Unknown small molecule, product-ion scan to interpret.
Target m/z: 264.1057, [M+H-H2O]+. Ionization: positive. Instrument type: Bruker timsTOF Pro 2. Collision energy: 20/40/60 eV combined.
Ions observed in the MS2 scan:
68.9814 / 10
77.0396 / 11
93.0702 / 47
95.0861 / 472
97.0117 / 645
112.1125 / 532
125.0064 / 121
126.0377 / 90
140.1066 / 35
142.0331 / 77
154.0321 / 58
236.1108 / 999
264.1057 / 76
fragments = 236.1108 C13H18NOS+; 125.0064 C6H5OS+; 112.1125 C7H14N+; 97.0117 C5H5S+; 95.0861 C7H11+
neutral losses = CO (carbon monoxide) to 236.1108
formula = C14H19NO3S
groups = carboxylic acid; amide; thiophene
smiles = O=C(Cc1ccsc1)NCC1(C(=O)O)CCCCC1
